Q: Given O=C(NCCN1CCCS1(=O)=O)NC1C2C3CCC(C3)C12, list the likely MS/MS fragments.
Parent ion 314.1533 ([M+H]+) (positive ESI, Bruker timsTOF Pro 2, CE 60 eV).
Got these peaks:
70.0288 (3, C3H4NO+), 77.0388 (19, C6H5+), 79.0543 (100, C6H7+), 81.0702 (12, C6H9+), 82.0651 (5, C5H8N+), 84.0812 (4, C5H10N+), 91.0551 (17, C7H7+), 99.0558 (18, C4H7N2O+), 105.0705 (5, C8H9+), 107.0862 (36, C8H11+), 124.1127 (23, C8H14N+), 127.0875 (3, C6H11N2O+), 148.0433 (9, C5H10NO2S+)
